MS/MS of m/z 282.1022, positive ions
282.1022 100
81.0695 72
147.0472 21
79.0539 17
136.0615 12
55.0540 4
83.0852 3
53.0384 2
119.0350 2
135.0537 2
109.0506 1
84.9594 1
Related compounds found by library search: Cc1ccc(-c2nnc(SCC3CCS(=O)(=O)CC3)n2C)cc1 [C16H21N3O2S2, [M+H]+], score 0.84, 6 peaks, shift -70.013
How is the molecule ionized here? [M+H]+
What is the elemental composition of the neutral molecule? C11H15N5O2S
Assign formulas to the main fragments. 147.0472 C6H11O2S+; 136.0615 C5H6N5+; 81.0695 C6H9+; 79.0539 C6H7+; 55.0540 C4H7+
What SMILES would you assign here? O=S1(=O)CCC(CNc2ncnc3[nH]ncc23)CC1
Instrument: Orbitrap ID-X
Which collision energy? merged NCE 20/45/60
